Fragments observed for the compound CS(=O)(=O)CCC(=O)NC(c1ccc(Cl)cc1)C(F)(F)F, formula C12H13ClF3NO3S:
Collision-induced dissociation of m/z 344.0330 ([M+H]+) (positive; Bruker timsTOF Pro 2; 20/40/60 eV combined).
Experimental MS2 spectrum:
[73.0296,35] [117.0012,8] [135.0117,97] [143.0065,72] [193.0037,100] [210.0298,15] [264.0407,9] [344.0341,14]
Ion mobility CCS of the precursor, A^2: 174.4
